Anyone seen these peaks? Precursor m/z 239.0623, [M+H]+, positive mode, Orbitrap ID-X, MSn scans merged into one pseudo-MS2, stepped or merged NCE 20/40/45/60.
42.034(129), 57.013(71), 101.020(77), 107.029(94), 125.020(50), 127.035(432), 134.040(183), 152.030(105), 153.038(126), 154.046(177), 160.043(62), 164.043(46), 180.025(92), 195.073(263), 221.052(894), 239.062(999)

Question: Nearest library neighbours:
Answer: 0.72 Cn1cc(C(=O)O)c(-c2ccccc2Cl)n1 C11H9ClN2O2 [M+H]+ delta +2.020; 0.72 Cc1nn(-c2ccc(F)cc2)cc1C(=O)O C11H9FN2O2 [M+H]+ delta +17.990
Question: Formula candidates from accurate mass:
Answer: C11H8F2N2O2 (-1.5 ppm), C6H9ClF2N6 (+2.1 ppm), C8H15ClN2O2S (+3.1 ppm), C7H15N2O3PS (+3.9 ppm), C13H12ClFO (-4.4 ppm); 9 CHNOPSFCl formulas within 5 ppm
Question: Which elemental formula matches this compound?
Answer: C11H8F2N2O2
Question: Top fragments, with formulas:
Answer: 221.052 C11H7F2N2O+; 195.073 C10H9F2N2+; 160.043 C9H5FN2+
Question: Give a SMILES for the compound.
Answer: Cn1cc(C(=O)O)c(-c2ccc(F)cc2F)n1
